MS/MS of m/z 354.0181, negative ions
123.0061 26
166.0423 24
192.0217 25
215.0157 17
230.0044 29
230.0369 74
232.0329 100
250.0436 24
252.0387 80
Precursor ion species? [M-H]-. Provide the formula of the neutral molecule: C13H13ClF3NO3S. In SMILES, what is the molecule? CN(C(=O)CCC(F)(F)F)C1CS(=O)(=O)c2ccc(Cl)cc21. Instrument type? Orbitrap ID-X. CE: NCE 30%.
